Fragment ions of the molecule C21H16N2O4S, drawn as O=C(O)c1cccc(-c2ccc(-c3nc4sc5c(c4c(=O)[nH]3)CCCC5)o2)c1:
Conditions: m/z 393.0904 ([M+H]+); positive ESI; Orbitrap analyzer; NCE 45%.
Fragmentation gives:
STRONG (above 30% of base peak): [149.023 393.090 [C21H17N2O4S+]]
MEDIUM (5-30%): [180.047 319.089 [C19H15N2OS+] 347.085 [C20H15N2O2S+]]
